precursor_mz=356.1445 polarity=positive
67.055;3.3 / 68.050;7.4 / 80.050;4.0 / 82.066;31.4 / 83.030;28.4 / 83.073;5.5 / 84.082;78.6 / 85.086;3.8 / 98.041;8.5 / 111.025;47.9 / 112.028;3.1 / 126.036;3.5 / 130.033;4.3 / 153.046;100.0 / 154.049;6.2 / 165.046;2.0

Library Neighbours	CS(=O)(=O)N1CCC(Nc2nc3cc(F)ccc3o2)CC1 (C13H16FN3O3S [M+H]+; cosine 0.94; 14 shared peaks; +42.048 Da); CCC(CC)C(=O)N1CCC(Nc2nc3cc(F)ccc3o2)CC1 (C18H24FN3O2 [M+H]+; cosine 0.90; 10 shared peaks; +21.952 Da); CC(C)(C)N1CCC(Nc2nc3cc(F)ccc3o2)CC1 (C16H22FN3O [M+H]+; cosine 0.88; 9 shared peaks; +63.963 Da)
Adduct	[M+H]+
Neutral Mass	355.1366
Formula	C16H22FN3O3S
Fragments	153.046 C7H6FN2O+; 84.082 C5H10N+; 82.066 C5H8N+; 80.050 C5H6N+; 68.050 C4H6N+; 67.055 C5H7+
Smiles	CC(C)CS(=O)(=O)N1CCC(Nc2nc3cc(F)ccc3o2)CC1
Instrument	Bruker timsTOF Pro 2
Collision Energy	60 eV
Ccs	180.9
